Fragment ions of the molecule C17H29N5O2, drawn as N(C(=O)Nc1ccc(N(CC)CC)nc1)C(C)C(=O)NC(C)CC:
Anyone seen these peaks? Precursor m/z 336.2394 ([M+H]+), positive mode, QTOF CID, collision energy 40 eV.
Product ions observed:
m/z 192.114; y 100 / m/z 164.082; y 63 / m/z 136.051; y 16 / m/z 163.075; y 16 / m/z 148.051; y 14 / m/z 135.043; y 6 / m/z 190.098; y 3 / m/z 162.066; y 3
